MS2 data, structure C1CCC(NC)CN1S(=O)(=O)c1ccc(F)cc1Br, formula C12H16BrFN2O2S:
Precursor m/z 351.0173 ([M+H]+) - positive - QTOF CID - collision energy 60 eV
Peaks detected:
strong (>30%): 172.9401
medium (5-30%): 200.9467 188.9355 160.9403 94.0215
weak (<5%): 236.9025 152.9331 112.0321 74.0153
Collision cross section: 164.4
